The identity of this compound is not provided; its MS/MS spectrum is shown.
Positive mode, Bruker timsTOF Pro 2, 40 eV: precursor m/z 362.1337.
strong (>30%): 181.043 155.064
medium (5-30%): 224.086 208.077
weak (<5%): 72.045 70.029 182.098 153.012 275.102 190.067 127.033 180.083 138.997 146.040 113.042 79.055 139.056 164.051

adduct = [M+H]+
formula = C18H20FN3O2S
smiles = O=C(Nc1nc2c(s1)CCCC2)N1CCOCC1c1ccc(F)cc1
name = 3-(4-fluorophenyl)-N-(4,5,6,7-tetrahydro-1,3-benzothiazol-2-yl)morpholine-4-carboxamide
